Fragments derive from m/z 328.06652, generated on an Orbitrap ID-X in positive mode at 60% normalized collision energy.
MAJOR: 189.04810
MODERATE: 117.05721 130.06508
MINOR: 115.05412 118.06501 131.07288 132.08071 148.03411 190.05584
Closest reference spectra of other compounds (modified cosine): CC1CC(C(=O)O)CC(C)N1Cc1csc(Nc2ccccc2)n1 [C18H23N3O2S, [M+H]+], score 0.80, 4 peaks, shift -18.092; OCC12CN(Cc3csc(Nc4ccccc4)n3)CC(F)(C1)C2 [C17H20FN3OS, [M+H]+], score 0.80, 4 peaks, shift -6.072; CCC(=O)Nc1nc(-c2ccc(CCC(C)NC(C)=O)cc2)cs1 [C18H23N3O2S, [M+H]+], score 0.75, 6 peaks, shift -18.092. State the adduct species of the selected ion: [M+H]+. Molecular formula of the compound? C17H14ClN3S. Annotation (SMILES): c1cccc(Cl)c1C=NN=c1scc(C)n1-c1ccccc1.
